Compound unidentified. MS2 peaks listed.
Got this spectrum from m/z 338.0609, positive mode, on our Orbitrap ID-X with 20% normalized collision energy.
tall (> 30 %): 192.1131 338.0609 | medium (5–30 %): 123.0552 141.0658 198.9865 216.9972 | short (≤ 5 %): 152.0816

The [M+H]+ assignment implies a neutral mass of 338.0609 - 1.0073 = 337.0536 Da.
Elemental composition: C13H16BrN5O, -0.6 ppm, RDBE 8.
Main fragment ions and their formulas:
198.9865 C7H8BrN2+, loss of C6H9N3O
192.1131 C10H14N3O+, loss of C3H3BrN2
152.0816 C7H10N3O+, loss of C6H7BrN2
123.0552 C6H7N2O+, loss of C7H10BrN3
Verdict: Cc1cc(C(=O)N2CC(Cn3cc(Br)cn3)C2)nn1C (formula C13H16BrN5O).
